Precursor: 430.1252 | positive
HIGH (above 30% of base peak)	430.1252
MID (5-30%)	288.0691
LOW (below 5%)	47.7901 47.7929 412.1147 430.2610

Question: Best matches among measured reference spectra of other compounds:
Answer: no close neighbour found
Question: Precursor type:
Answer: [M+H]+
Question: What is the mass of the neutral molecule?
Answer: 429.1181
Question: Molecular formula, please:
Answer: C21H23N3O3S2
Question: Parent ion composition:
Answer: C21H24N3O3S2+
Question: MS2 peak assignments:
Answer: 288.0691 C15H14NO3S+
Question: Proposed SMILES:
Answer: CC(C)c1csc(NC(=O)c2ccc(S(=O)(=O)N(C)Cc3ccccc3)cc2)n1
Question: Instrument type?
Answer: Orbitrap ID-X
Question: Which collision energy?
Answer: NCE 20%
